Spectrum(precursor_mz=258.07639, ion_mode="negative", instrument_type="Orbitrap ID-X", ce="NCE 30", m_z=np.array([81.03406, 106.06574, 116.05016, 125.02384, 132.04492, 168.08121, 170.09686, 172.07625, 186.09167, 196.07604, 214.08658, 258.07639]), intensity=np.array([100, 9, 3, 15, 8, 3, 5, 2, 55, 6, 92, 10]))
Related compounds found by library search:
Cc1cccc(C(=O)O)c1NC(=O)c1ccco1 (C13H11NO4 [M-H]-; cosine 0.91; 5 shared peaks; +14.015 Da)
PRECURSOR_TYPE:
[M-H]-
Formula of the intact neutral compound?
C14H13NO4
Determine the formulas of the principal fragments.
214.08658 C13H12NO2-; 196.07604 C13H10NO-; 186.09167 C12H12NO-; 170.09686 C12H12N-; 132.04492 C8H6NO-; 106.06574 C7H8N-; 81.03406 C5H5O-
Canonical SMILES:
Cc1cccc(C(=O)O)c1NC(=O)c1ccoc1C
Common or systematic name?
3-methyl-2-(2-methylfuran-3-amido)benzoic acid
